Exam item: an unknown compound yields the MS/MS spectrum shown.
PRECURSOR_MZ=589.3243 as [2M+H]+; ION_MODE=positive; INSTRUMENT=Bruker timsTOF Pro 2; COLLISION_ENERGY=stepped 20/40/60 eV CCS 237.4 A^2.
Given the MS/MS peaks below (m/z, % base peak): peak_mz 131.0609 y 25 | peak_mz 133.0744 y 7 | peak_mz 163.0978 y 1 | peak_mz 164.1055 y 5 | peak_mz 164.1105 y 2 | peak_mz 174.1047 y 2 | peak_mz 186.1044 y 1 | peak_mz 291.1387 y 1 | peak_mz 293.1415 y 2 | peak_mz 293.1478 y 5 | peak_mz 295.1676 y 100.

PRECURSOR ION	C32H37N12+
FORMULA	C16H18N6
SMILES	c12ccccn1cc(CN1CCn3c(nnc3C3CC3)C1)n2
NAME	3-cyclopropyl-7-({imidazo[1,2-a]pyridin-2-yl}methyl)-5H,6H,7H,8H-[1,2,4]triazolo[4,3-a]pyrazine
